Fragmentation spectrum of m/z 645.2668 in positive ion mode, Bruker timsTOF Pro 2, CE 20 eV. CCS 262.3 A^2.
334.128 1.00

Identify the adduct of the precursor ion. [2M+Na]+. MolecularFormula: C16H17N5O2. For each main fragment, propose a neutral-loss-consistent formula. 334.128 C16H17N5NaO2+.
